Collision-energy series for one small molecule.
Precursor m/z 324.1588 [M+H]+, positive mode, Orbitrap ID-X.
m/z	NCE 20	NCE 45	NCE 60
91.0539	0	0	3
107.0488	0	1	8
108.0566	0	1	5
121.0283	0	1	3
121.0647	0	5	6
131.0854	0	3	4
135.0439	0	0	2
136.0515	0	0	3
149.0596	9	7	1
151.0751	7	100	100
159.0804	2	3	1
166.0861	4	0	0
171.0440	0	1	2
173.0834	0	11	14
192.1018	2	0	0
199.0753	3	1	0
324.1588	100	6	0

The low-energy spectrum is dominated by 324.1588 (C20H22NO3+), the high-energy spectrum by 151.0751 (C9H11O2+).
Question: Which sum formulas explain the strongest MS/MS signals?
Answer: 173.0834 C11H11NO+, 151.0751 C9H11O2+
Question: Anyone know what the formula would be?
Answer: C20H21NO3
Question: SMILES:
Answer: COc1ccc(CCc2cc(=O)c3ccccc3n2C)cc1OC
